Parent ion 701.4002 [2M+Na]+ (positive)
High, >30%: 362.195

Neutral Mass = 339.2059
Formula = C19H25N5O
Fragments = 362.195 C19H25N5NaO+
Instrument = Bruker timsTOF Pro 2
Collision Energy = 40 eV
Ccs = 262.0
